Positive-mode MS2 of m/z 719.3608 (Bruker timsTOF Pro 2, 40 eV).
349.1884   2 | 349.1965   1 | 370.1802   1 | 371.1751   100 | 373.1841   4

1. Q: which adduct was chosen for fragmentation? [2M+Na]+
2. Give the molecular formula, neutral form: C19H25FN2O3
